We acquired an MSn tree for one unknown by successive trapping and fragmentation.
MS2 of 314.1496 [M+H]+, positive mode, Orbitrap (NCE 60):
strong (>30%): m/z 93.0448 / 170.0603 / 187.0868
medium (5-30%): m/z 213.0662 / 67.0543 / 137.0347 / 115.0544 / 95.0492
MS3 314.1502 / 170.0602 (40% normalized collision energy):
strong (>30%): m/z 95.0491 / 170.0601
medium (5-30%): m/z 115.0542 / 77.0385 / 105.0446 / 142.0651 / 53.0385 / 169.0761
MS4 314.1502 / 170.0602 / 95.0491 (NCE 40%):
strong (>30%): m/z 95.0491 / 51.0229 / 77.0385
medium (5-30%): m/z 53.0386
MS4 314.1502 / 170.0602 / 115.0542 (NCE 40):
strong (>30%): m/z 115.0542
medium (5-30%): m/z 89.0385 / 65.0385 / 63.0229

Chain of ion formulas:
C17H20N3O3+, minus C6H12N2O2 gives C11H8NO+, minus C5HN gives C6H7O+
C17H20N3O3+, minus C6H12N2O2 gives C11H8NO+, minus C2HNO gives C9H7+
Question: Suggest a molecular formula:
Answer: C17H19N3O3
Question: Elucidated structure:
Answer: O=C(NCC1CC(O)C1)Nc1cccc(Oc2ccccc2)n1
